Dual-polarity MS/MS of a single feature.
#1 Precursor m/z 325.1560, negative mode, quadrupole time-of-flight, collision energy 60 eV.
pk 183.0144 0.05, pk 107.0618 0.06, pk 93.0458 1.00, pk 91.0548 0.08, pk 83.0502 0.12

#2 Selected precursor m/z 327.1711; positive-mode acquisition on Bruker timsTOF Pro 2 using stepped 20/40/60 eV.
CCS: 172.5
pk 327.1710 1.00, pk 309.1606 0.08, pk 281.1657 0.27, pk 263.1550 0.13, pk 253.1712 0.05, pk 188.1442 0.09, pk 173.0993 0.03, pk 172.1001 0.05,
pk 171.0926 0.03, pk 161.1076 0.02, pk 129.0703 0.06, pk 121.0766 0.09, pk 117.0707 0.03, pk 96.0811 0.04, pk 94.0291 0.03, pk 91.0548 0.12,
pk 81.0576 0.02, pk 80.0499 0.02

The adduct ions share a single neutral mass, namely 326.1633 from 325.1560 as [M-H]-; 326.1638 from 327.1711 as [M+H]+.
Formula	C19H22N2O3
Fragments	from the [M-H]- precursor, 107.0618 C6H7N2-; 93.0458 C5H5N2-; 91.0548 C7H7-; 83.0502 C5H7O-
Smiles	O=C(O)c1cccc(N2CCCC(CO)(Cc3ccccc3)C2)n1
